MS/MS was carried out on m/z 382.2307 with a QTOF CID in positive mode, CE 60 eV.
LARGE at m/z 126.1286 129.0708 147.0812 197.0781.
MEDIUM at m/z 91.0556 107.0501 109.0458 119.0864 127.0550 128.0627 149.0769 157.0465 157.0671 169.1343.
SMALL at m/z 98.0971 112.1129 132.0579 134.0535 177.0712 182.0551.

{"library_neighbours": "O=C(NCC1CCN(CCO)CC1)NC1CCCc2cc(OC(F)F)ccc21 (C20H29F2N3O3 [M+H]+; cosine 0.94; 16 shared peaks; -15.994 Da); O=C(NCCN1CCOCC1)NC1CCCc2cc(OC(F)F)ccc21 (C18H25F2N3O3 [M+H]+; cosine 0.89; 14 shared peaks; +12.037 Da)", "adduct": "[M+H]+", "candidate_formulas": "C20H29F2N3O2 (+1.7 ppm), C14H31N5O7 (+2.8 ppm), C12H28FN9O4 (-3.7 ppm), C15H30ClF2N7 (+3.9 ppm), C18H37ClNO3P (+9.1 ppm); 38 CHNOPSFCl formulas within 10 ppm", "formula": "C20H29F2N3O2", "name": "1-[6-(difluoromethoxy)-1,2,3,4-tetrahydronaphthalen-1-yl]-3-[2-(1-methylpiperidin-4-yl)ethyl]urea", "smiles": "CN1CCC(CCNC(=O)NC2CCCc3cc(OC(F)F)ccc32)CC1"}
